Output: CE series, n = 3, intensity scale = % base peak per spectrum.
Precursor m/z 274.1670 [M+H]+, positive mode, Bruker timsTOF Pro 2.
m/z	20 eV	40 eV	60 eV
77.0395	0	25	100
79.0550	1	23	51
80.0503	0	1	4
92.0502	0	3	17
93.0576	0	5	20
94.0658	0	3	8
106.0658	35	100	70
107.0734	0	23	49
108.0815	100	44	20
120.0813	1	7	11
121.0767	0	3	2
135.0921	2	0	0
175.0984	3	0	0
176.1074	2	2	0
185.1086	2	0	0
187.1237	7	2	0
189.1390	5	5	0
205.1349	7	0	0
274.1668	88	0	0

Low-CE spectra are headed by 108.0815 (C7H10N+); high-CE spectra are headed by 77.0395 (C6H5+).
formula: C14H19N5O
name: 1-[(5-methylpyridin-3-yl)methyl]-3-[(1H-1,2,3-triazol-1-yl)methyl]pyrrolidin-3-ol
smiles: Cc1cncc(CN2CCC(O)(Cn3ccnn3)C2)c1
